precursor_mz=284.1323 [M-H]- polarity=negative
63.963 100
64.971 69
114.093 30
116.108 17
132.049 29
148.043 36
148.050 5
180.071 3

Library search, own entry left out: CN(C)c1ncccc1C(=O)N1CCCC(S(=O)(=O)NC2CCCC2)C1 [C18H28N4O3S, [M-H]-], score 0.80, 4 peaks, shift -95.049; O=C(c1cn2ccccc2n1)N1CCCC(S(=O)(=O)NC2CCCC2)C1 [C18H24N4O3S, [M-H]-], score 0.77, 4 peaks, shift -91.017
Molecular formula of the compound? C14H23NO3S
Molecular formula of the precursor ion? C14H22NO3S-
Can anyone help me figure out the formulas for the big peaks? 148.043 C5H10NO2S-; 132.049 C5H10NOS-; 114.093 C6H12NO-; 64.971 HO2S-; 63.963 O2S-
Which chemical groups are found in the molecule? alcohol; sulfonamide; benzene ring
Output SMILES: Cc1ccccc1CS(=O)(=O)NC(CO)CC(C)C
Which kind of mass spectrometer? Bruker timsTOF Pro 2
Which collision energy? 40 eV
Collision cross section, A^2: 165.4
